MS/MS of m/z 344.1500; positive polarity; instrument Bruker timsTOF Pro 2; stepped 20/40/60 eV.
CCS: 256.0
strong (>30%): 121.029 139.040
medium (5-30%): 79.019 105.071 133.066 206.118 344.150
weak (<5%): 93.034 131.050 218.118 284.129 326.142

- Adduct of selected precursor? [M+H]+
- Which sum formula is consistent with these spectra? C19H21NO5
- RDB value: 10
- Candidate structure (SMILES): Cc1oc(CN(C)C(=O)CC2CCOc3ccccc32)cc1C(=O)O
